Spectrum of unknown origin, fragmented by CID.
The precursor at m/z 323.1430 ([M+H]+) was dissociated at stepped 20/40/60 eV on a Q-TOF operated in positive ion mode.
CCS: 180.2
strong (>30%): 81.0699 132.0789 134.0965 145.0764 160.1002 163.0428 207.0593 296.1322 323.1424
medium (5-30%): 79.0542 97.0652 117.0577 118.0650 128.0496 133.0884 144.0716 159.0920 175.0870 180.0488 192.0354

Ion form [M+H]+; neutral M computed as 323.1430 - 1.0073 = 322.1357.
Formula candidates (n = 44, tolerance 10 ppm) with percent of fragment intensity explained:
C14H16F2N6O +1.1 ppm, 87%
C16H22N2O3S +1.9 ppm, 100%
C14H19FN6S -5.8 ppm, 87%
C16H19FN2O4 +8.8 ppm, 87%
Best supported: C16H22N2O3S, mass error +1.9 ppm, RDBE 7.
With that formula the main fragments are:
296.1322 C15H22NO3S+, loss of hydrogen cyanide (CHN)
163.0428 C6H11O3S+, loss of C10H12N2
160.1002 C10H12N2+, loss of C6H11O3S
145.0764 C9H9N2+, loss of C7H14O3S
81.0699 C6H9+, loss of C10H14N2O3S
Structural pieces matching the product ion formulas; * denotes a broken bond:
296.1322 *C(C)(C)c1ccc(NS(=O)(=O)CC2CCCCO2)cc1
163.0428 *S(=O)(=O)CC1CCCCO1
160.1002 *Nc1ccc(C(C)(C)C#N)cc1
Formula C16H22N2O3S - structure CC(C)(C#N)c1ccc(NS(=O)(=O)CC2CCCCO2)cc1.
